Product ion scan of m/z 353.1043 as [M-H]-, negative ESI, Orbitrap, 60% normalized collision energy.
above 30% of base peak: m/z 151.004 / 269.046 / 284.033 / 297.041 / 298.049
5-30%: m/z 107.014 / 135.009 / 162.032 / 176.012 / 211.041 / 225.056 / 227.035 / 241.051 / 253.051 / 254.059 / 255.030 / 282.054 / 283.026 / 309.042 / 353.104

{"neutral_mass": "354.1103", "precursor_ion": "C20H17O6-", "fragments": "298.049 C16H10O6-; 297.041 C16H9O6-; 284.033 C15H8O6-; 269.046 C15H9O5-; 151.004 C7H3O4-", "neutral_losses": "C4H8 (butene) to 297.041", "diagnostic_ions": "151.004 = flavonoid A-ring RDA ion (1,3A-)", "formula": "C20H18O6", "rdbe": "12", "class": "Phenylpropanoids and polyketides / Isoflavonoids", "np_class": "Shikimates and Phenylpropanoids > Isoflavonoids", "groups": "phenol, benzene ring, prenyl", "smiles": "CC(C)=CCc1cc(-c2coc3cc(O)cc(O)c3c2=O)cc(O)c1O", "name": "Glycyrrhisoflavone", "main_family": "Fabaceae"}
